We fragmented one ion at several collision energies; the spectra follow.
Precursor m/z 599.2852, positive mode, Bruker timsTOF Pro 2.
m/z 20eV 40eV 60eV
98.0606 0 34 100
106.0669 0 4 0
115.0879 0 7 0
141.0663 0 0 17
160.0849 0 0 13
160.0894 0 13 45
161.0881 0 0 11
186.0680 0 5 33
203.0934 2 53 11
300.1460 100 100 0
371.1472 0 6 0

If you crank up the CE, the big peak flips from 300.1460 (C15H18N5O2+) to 98.0606 (C5H8NO+).
Q: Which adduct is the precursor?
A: [2M+H]+
Q: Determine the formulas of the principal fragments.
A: 300.1460 C15H18N5O2+, 203.0934 C10H11N4O+, 186.0680 C10H8N3O+, 141.0663 C6H9N2O2+, 98.0606 C5H8NO+
Q: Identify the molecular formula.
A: C15H17N5O2
Q: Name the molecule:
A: 3-(1-methyl-5-oxopyrrolidin-3-yl)-1-(1-phenyl-1H-pyrazol-4-yl)urea
Q: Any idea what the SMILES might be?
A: CN1CC(NC(=O)Nc2cnn(-c3ccccc3)c2)CC1=O
